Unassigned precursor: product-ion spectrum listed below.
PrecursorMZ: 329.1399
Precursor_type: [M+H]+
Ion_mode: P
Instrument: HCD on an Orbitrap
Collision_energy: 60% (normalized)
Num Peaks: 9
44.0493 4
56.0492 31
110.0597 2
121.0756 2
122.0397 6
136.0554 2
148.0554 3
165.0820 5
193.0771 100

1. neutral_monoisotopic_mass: 328.1336
2. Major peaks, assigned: 193.0771 C10H10FN2O+, 165.0820 C9H10FN2+, 122.0397 C7H5FN+, 56.0492 C3H6N+, 44.0493 C2H6N+
3. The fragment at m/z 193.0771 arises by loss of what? C7H8N2O
4. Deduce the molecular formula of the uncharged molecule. C17H17FN4O2
5. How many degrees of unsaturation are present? 11
6. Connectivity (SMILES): N1(CC(=O)NCc2ccccn2)CCN(c2ccc(F)cc2)C1=O
